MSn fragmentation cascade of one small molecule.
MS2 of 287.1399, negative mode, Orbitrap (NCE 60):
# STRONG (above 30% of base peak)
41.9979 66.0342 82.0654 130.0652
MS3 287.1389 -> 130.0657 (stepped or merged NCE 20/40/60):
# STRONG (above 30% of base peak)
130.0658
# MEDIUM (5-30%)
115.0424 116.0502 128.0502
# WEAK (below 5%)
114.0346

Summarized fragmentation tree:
C16H19N2O3- -(C7H11NO3)-> C9H8N-
Adduct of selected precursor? [M-H]-. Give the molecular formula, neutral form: C16H20N2O3. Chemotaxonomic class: Organic acids and derivatives > Carboxylic acids and derivatives. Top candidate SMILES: c1cc(C(=O)NC(CC(C)C)C(=O)O)cc2c1ccn2C.
